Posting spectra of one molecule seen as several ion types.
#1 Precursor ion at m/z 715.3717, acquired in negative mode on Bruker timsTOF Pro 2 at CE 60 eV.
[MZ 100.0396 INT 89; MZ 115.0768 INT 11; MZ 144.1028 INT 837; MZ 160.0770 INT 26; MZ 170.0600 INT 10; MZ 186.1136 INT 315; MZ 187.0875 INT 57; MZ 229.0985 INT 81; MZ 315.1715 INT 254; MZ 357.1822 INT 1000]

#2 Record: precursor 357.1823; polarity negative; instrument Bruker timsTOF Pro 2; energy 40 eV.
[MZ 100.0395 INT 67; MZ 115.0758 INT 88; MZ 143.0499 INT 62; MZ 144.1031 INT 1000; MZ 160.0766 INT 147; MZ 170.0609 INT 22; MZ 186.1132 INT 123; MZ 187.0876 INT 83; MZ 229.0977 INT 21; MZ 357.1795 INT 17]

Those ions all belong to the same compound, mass 358.1895 from 715.3717 as [2M-H]-; 358.1896 from 357.1823 as [M-H]-.
Formula: C20H26N2O4
Fragments: from the [M-H]- precursor, 187.0876 C11H11N2O-; 186.1132 C9H16NO3-; 160.0766 C10H10NO-; 144.1031 C7H14NO2-; 115.0758 C6H11O2-
Smiles: CC(=O)N1C=Cc2ccccc2C1CC(=O)NCC(CC(C)C)C(=O)O
